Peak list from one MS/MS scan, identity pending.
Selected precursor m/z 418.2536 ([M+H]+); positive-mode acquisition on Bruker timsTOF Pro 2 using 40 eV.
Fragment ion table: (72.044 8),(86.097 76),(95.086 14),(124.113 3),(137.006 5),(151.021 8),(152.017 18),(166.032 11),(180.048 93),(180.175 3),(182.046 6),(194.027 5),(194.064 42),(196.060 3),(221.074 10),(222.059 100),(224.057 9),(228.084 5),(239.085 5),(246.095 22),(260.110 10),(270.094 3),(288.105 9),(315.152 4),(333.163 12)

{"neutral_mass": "417.2450", "formula": "C23H35N3O2S", "smiles": "CN(C)C(=O)CSc1ccccc1C(=O)NCC1(N2CCCCC2)CCCCC1"}
